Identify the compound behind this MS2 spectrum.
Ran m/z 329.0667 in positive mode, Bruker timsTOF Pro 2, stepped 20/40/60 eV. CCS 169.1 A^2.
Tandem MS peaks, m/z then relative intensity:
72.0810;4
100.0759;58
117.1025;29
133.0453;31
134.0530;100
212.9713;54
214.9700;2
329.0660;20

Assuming [M+H]+, what neutral mass results? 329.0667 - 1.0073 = 328.0594 Da.
The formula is C14H18BrFN2O (+2.3 ppm, RDBE 6).
My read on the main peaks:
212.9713 C9H7BrF+, loss of C5H12N2O
134.0530 C9H7F+, loss of C5H12BrN2O
133.0453 C9H6F+, loss of C5H13BrN2O
117.1025 C5H13N2O+, loss of C9H6BrF
100.0759 C5H10NO+, loss of C9H9BrFN
Taken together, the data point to 3-[(6-bromo-4-fluoro-2,3-dihydro-1H-inden-1-yl)amino]-2,2-dimethylpropanamide (C14H18BrFN2O; C1CC(NCC(C)(C)C(N)=O)c2cc(Br)cc(F)c21).
